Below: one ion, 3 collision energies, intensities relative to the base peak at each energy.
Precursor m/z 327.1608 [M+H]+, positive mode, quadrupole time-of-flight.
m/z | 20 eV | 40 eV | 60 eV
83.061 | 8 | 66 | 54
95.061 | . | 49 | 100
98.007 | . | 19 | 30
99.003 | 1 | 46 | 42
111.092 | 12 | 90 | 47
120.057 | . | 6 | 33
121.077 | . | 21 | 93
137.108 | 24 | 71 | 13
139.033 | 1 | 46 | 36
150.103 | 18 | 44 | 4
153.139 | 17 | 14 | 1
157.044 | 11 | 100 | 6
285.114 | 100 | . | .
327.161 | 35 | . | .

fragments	285.114 C10H17N6O2S+; 157.044 C6H9N2OS+; 153.139 C9H17N2+; 137.108 C8H13N2+; 111.092 C6H11N2+
formula	C13H22N6O2S
smiles	CC(C)c1cnc(S(=O)(=O)C(C)c2nnnn2C)n1C(C)C
